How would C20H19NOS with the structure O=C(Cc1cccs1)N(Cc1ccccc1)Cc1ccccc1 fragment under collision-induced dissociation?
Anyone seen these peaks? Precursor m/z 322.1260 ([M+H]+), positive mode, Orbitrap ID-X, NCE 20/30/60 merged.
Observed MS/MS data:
Peak: 91.054, Intensity: 100 (C7H7+)
Peak: 106.065, Intensity: 6 (C7H8N+)
Peak: 107.049, Intensity: 6
Peak: 120.081, Intensity: 5 (C8H10N+)
Peak: 166.077, Intensity: 4
Peak: 181.101, Intensity: 13 (C14H13+)
Peak: 217.053, Intensity: 4
Peak: 322.126, Intensity: 34 (C20H20NOS+)
